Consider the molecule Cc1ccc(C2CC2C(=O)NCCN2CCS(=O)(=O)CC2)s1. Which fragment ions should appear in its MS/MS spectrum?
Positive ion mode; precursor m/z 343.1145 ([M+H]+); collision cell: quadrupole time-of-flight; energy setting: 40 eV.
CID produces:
97.011/4 <C5H5S+>; 103.055/7; 111.027/3 <C6H7S+>; 121.065/2; 131.050/6; 132.058/15; 137.043/100 <C8H9S+>; 147.027/13 <C9H7S+>; 149.031/4 <C8H7NS+>; 150.015/22 <C8H6OS+>; 162.059/6 <C6H12NO2S+>; 163.046/3 <C9H9NS+>; 164.054/4 <C9H10NS+>; 165.038/30 <C9H9OS+>; 193.056/3 <C10H11NOS+>; 208.080/37 <C11H14NOS+>
